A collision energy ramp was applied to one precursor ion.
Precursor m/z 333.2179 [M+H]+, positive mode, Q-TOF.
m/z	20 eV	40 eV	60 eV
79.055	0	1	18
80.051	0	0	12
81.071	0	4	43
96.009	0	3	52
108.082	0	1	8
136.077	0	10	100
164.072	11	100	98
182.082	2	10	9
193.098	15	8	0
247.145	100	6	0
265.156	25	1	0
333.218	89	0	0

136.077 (C8H10NO+) becomes the base peak at high energy, while 247.145 (C14H19N2O2+) holds that role at low energy.
- What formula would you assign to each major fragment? 265.156 C14H21N2O3+, 247.145 C14H19N2O2+, 193.098 C10H13N2O2+, 164.072 C9H10NO2+, 136.077 C8H10NO+, 96.009 C4H2NO2+, 81.071 C6H9+, 80.051 C5H6N+
- Which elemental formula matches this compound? C19H28N2O3
- Propose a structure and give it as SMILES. O=C(c1coc(C2CCCC2)n1)N1CCC(OC2CCCC2)CC1
- Can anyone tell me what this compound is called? 1-(2-cyclopentyl-1,3-oxazole-4-carbonyl)-4-(cyclopentyloxy)piperidine
